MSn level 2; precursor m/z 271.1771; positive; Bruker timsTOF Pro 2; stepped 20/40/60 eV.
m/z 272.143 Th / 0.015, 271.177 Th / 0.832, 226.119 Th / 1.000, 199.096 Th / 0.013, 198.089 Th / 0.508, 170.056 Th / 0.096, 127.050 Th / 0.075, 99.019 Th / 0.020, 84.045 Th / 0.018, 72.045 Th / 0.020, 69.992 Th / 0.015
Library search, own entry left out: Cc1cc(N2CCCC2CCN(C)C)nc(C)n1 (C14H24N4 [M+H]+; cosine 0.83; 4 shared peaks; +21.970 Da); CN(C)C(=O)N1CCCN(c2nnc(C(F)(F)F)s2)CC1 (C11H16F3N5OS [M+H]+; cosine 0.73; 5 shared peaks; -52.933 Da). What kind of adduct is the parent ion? [M+NH4]+. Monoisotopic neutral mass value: 253.1426. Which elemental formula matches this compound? C12H19N3O3. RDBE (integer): 5. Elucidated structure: COCC1(C(N)=O)CCCN1Cc1ncc(C)o1.
